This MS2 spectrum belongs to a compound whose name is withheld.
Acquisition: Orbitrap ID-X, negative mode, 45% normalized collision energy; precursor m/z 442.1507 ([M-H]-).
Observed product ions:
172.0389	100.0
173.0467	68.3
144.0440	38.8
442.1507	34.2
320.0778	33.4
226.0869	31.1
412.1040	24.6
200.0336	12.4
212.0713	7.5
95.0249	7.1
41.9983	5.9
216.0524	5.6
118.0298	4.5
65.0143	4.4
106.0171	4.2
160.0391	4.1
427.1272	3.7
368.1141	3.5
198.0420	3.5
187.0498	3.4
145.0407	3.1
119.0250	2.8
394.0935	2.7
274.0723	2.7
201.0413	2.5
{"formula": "C24H21N5O4", "smiles": "COc1ccc(C(NC(=O)c2cnc(-c3cccnn3)[nH]c2=O)c2ccc(OC)cc2)cc1"}
